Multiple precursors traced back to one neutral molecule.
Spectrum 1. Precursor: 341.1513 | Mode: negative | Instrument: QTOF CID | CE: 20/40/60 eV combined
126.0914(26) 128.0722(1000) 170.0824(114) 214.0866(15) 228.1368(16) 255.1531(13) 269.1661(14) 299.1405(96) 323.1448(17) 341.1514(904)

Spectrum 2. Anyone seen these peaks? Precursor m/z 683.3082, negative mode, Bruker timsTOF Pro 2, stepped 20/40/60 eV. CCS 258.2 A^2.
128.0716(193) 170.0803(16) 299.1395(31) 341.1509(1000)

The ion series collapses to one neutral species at 342.1586 from 341.1513 as [M-H]-; 342.1577 from 683.3082 as [2M-H]-.
Q: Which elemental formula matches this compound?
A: C19H22N2O4
Q: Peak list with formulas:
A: from the [M-H]- precursor, 299.1405 C17H19N2O3-, 170.0824 C8H12NO3-, 128.0722 C6H10NO2-
Q: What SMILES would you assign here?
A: CC(=O)N1C=Cc2ccccc2C1CC(=O)NC1(C(=O)O)CCCC1
